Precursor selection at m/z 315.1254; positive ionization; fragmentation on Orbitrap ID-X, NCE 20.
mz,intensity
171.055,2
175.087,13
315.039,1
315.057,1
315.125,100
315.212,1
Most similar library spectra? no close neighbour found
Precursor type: [M+H]+
What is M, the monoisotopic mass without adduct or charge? 314.1179
Chemical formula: C16H15FN4O2
State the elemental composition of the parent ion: C16H16FN4O2+
Report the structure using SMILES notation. O=C(NCc1cncc(N2CCCC2=O)c1)c1cncc(F)c1
Annotated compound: 5-fluoro-N-{[5-(2-oxopyrrolidin-1-yl)pyridin-3-yl]methyl}pyridine-3-carboxamide
